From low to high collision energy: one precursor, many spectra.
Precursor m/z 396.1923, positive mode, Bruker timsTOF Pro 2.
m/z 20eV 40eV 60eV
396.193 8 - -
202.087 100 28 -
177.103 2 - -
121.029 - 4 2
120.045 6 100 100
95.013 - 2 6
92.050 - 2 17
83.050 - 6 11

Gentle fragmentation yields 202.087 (C12H12NO2+) as the main ion, while stronger fragmentation makes 120.045 (C7H6NO+) the main ion.
What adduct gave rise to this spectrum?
[M+H]+
Give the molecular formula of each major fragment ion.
202.087 C12H12NO2+; 120.045 C7H6NO+; 92.050 C6H6N+; 83.050 C5H7O+
Assigned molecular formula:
C22H25N3O4
Deduced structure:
CC1CC1C(=O)Nc1ccc(C(=O)NC2CCN(C(=O)c3ccco3)CC2)cc1
